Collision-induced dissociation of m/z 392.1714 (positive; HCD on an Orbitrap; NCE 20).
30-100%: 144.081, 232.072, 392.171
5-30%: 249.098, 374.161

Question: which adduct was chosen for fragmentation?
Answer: [M+H]+
Question: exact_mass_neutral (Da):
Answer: 391.1644
Question: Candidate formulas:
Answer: C21H21N5O3 (-0.8 ppm), C17H30Cl2F3NO (-3.9 ppm), C11H22ClF4N9 (+4.7 ppm); 49 CHNOPSFCl formulas within 5 ppm
Question: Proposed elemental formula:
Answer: C21H21N5O3
Question: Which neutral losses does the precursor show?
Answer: H2O (water) to 374.161
Question: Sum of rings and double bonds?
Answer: 14
Question: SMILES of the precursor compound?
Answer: Cc1cc(C(=O)NCCc2c[nH]c3ccccc23)c2c(=O)n(C)c(=O)n(C)c2n1
Question: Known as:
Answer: N-[2-(1H-INDOL-3-YL)ETHYL]-1,3,7-TRIMETHYL-2,4-DIOXO-1H,2H,3H,4H-PYRIDO[2,3-D]PYRIMIDINE-5-CARBOXAMIDE
